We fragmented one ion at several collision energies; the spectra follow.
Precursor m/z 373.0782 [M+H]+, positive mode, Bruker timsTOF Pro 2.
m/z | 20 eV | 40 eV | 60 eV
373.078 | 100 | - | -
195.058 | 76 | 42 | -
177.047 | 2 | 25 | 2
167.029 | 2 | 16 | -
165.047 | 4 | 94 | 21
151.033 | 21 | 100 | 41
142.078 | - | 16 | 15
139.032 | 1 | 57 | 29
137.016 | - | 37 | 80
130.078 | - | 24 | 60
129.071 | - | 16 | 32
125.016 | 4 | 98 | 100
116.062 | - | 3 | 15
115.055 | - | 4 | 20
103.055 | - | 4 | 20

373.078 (C19H18ClN2O2S+) is most intense at low collision energy but is overtaken by 125.016 (C7H6Cl+) at high collision energy.
{"formula": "C19H17ClN2O2S", "smiles": "O=C(Nc1nc2ccccc2s1)C1(c2ccc(Cl)cc2)CCOCC1"}
